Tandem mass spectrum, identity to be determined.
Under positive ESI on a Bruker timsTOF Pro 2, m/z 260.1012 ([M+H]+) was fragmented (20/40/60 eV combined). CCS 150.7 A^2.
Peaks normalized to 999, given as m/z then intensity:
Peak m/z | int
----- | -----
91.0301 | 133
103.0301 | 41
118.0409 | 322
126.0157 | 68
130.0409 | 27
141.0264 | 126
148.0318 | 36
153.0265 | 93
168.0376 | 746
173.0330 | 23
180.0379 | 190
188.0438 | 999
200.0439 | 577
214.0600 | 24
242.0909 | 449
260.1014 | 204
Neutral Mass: 259.0932
Precursor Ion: C11H13F3N3O+
Neutral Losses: H2O (water) to 242.0909
Formula: C11H12F3N3O
Rdbe: 6
Smiles: CCC(CO)Nc1nc(C(F)(F)F)ccc1C#N
